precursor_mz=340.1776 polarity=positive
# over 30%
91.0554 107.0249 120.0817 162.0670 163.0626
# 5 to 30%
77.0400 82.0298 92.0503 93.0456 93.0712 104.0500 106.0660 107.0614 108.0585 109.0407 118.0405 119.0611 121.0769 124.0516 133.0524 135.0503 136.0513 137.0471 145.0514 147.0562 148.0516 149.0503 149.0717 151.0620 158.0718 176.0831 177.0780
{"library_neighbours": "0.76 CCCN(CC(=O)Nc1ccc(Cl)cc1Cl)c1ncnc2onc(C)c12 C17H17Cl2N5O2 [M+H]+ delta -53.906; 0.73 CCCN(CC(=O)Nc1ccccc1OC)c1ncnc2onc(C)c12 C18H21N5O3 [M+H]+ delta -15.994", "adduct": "[M+H]+", "candidate_formulas": "C18H21N5O2 (+2.4 ppm), C18H29NOS2 (+3.7 ppm), C23H21N3 (-9.5 ppm); 33 CHNOPSFCl formulas within 10 ppm", "formula": "C18H21N5O2", "rdbe": "11", "smiles": "c1ccc(NC(=O)CN(CCC)c2ncnc3onc(C)c23)c(C)c1", "instrument": "Bruker timsTOF Pro 2", "collision_energy": "60 eV", "ccs": "183.1"}
